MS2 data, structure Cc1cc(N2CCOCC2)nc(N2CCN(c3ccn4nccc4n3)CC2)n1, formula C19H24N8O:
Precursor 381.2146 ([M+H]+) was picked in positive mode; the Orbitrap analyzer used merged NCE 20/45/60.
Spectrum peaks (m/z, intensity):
peak_mz = 381.2141, 221.1396, 161.0820, 247.1553, 187.0977, 134.0711, 177.1134
I(rel) = 100, 69, 37, 8, 7, 5, 3
